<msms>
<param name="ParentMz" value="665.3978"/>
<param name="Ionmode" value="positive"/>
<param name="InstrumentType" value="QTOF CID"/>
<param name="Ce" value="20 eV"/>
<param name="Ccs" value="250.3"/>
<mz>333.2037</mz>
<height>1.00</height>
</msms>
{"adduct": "[2M+H]+", "formula": "C16H24N6O2"}
